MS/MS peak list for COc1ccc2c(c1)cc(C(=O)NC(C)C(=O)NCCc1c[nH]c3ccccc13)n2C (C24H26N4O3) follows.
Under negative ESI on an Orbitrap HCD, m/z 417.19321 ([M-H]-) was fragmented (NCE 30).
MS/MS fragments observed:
{113.03481 = 100 "C4H5N2O2-", 159.09178 = 6 "C10H11N2-", 160.07564 = 5 "C10H10NO-", 256.10794 = 5 "C14H14N3O2-", 274.11859 = 12 "C14H16N3O3-", 417.19275 = 6 "C24H25N4O3-"}
